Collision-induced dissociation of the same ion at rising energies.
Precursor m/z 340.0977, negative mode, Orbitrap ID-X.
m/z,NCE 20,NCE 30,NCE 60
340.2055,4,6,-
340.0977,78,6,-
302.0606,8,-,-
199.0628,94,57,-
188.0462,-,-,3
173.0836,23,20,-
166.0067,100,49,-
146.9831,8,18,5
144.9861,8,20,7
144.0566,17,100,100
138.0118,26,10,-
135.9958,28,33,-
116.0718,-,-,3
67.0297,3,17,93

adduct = [M-H]-
fragments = 199.0628 C10H7N4O-; 173.0836 C9H9N4-; 166.0067 C8H5ClNO-; 138.0118 C7H5ClN-; 67.0297 C3H3N2-
formula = C17H16ClN5O
smiles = O=C(NCc1cccc(Cl)c1)NCc1ccnc(-n2ccnc2)c1
